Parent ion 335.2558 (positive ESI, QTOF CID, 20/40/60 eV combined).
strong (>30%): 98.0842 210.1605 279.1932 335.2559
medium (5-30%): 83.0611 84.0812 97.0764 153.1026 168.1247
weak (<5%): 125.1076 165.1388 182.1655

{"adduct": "[M+H]+", "neutral_mass": "334.2481", "precursor_ion": "C17H31N6O+", "fragments": "279.1932 C13H23N6O+, 210.1605 C11H20N3O+, 168.1247 C7H14N5+, 153.1026 C8H13N2O+, 98.0842 C5H10N2+, 97.0764 C5H9N2+, 84.0812 C5H10N+, 83.0611 C4H7N2+", "neutral_losses": "C4H8 (butene) to 279.1932", "formula": "C17H30N6O", "rdbe": "6", "groups": "lactam; tertiary amine; piperazine", "smiles": "CC(C)(C)n1ncnc1CN1CCN(C2CCCCNC2=O)CC1"}
